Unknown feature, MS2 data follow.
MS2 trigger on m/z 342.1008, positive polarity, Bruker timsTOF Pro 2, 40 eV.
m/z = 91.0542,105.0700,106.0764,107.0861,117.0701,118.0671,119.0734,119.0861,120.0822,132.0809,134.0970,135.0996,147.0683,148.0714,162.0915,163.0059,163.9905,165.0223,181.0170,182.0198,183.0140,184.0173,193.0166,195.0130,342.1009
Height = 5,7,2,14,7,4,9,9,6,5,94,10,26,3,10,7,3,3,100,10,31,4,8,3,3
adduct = [M+H]+
formula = C18H16ClN3O2
groups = amide; benzene ring; pyrimidine; aryl chloride
smiles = Cc1ccc(C)c(NC(=O)Cn2cnc3cc(Cl)ccc3c2=O)c1
name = 2-(7-chloro-4-oxo-3,4-dihydroquinazolin-3-yl)-N-(2,5-dimethylphenyl)acetamide
